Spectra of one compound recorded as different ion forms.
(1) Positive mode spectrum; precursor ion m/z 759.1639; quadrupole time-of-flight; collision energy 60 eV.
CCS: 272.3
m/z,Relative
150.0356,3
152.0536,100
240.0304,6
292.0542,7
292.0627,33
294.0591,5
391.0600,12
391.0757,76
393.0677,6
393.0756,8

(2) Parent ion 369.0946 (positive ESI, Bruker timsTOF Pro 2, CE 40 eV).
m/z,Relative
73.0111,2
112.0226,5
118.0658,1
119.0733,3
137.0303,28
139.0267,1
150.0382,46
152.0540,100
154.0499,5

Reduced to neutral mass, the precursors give 368.0873 from 759.1639 as [2M+Na]+; 368.0873 from 369.0946 as [M+H]+.
{"formula": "C16H20N2O4S2", "fragments": "from the [2M+Na]+ precursor, 391.0757 C16H20N2NaO4S2+; 240.0304 C8H11NNaO4S+; 152.0536 C8H10NS+; 150.0356 C6H9NNaS+", "smiles": "COc1cc(OC)cc(S(=O)(=O)NC(c2ncc(C)s2)C2CC2)c1"}
